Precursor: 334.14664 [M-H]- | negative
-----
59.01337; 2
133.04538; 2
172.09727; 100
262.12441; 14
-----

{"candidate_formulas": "C18H22FNO4 (+1.9 ppm), C15H27Cl2N3O (+2.4 ppm), C16H24F3NOS (+2.5 ppm), C13H23ClFN5O2 (+4.4 ppm), C18H25NO3S (-4.8 ppm); 22 CHNOPSFCl formulas within 5 ppm", "formula": "C18H22FNO4", "rdbe": "8", "smiles": "O=C(O)CCN(CC1CCCO1)C(=O)C1CCc2cc(F)ccc21", "instrument": "Orbitrap ID-X", "collision_energy": "30% (normalized)"}
